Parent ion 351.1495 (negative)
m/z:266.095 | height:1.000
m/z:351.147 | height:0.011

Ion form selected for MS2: [M-H]-. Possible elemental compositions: C16H24N4O3S (-0.4 ppm), C16H21F5N2O (-1.8 ppm), C9H18F6N8 (+2.6 ppm), C11H24F4N4O2S (+3.3 ppm); 25 CHNOPSFCl formulas within 5 ppm. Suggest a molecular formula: C16H24N4O3S. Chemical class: Monoterpenoids. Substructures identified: sulfonamide; urea; pyridine. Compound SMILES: CC(C)NC(=O)NS(=O)(=O)c1cnccc1NC1CC2CCC1C2. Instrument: Orbitrap ID-X. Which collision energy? NCE 20%.
